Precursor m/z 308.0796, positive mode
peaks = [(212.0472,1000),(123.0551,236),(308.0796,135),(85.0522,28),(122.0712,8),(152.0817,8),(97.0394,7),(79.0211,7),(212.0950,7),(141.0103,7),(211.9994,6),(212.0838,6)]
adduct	[M+H]+
neutral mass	307.0724
candidate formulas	C14H14ClN3O3 (-0.1 ppm), C7H13F4N5O2S (-0.9 ppm), C6H16Cl2FN7O2 (-1.1 ppm), C12H10FN5O4 (+2.1 ppm), C7H20Cl2N5O2P (-2.7 ppm); 27 CHNOPSFCl formulas within 5 ppm
formula	C14H14ClN3O3
fragments	212.0472 C10H11ClNO2+; 123.0551 C6H7N2O+
smiles	N(CCn1ncccc1=O)C(=O)COc1ccc(Cl)cc1
instrument	Orbitrap ID-X
collision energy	NCE 20%
